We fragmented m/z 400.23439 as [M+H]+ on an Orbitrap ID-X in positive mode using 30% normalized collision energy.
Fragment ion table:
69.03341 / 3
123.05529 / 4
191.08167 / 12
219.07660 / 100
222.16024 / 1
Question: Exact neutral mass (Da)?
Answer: 399.2270
Question: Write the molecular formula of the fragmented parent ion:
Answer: C21H30N5O3+
Question: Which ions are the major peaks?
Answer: 219.07660 C11H11N2O3+; 191.08167 C10H11N2O2+; 123.05529 C6H7N2O+; 69.03341 C4H5O+
Question: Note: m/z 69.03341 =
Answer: C4H5O+
Question: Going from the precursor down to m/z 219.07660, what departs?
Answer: C10H19N3
Question: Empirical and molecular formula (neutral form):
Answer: C21H29N5O3
Question: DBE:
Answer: 10
Question: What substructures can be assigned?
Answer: amide, pyridine, pyrazole
Question: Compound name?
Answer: N-[6-({METHYL[3-(1,3,5-TRIMETHYL-1H-PYRAZOL-4-YL)PROPYL]CARBAMOYL}METHOXY)PYRIDIN-3-YL]CYCLOPROPANECARBOXAMIDE
Question: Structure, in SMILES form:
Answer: Cc1nn(C)c(C)c1CCCN(C)C(=O)COc1ccc(NC(=O)C2CC2)cn1
